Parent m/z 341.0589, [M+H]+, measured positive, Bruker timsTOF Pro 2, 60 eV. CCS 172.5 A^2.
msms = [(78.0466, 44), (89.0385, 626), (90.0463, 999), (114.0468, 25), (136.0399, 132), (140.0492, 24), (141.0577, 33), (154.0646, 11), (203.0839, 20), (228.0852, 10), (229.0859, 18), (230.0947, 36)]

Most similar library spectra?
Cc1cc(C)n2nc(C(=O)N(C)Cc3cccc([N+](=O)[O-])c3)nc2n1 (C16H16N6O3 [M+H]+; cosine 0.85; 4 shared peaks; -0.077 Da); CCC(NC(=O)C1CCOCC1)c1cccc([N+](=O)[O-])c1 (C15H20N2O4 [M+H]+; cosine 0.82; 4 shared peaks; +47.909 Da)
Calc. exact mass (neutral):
340.0518
Empirical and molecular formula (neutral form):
C17H12N2O4S
What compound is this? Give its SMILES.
O=[N+]([O-])c1cccc(CN2c3cccc4cccc(c34)S2(=O)=O)c1
What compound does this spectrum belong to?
3-[(3-nitrophenyl)methyl]-2lambda6-thia-3-azatricyclo[6.3.1.0,4,12]dodeca-1(12),4,6,8,10-pentaene-2,2-dione
